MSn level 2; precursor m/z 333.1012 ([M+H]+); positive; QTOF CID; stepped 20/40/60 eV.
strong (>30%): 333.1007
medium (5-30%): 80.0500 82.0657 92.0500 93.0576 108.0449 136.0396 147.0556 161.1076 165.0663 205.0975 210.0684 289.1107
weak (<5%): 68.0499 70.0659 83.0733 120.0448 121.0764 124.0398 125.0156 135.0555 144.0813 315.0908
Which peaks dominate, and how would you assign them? 210.0684 C11H13ClNO+; 205.0975 C11H13N2O2+; 165.0663 C8H9N2O2+; 147.0556 C8H7N2O+; 136.0396 C7H6NO2+; 108.0449 C6H6NO+; 93.0576 C6H7N+; 92.0500 C6H6N+
What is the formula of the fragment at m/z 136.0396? C7H6NO2+
What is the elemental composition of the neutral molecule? C17H17ClN2O3
Deduced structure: O=C(O)c1cccnc1CN1CCC(Oc2ccccc2Cl)C1
What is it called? 2-{[3-(2-chlorophenoxy)pyrrolidin-1-yl]methyl}pyridine-3-carboxylic acid
